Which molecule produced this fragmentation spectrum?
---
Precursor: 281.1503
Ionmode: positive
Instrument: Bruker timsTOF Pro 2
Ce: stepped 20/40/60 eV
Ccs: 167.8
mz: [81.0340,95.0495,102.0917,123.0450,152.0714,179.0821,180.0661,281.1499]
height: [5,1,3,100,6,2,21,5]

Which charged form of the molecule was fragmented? [M+H]+. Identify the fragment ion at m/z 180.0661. C9H10NO3+. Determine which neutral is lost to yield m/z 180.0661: C5H11NO. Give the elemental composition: C14H20N2O4. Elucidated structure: Cc1cc(C(=O)NCC(=O)NC2(C)CCOC2)c(C)o1.
